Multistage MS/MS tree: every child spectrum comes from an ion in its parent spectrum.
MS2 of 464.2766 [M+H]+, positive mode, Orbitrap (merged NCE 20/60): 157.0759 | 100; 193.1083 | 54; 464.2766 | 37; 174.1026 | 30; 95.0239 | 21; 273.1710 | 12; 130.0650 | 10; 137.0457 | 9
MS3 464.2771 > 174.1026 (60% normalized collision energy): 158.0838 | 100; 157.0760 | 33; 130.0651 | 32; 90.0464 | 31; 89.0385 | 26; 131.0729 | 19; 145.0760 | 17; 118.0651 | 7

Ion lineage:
C25H34N7O2+ -(C15H22N4O2)-> C10H12N3+
{"formula": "C25H33N7O2", "class": "Imidazoles", "smiles": "CCCCNc1ncc(C(=O)NCc2ccc(-n3ccnc3)cc2)c(NC2CCC(O)CC2)n1"}
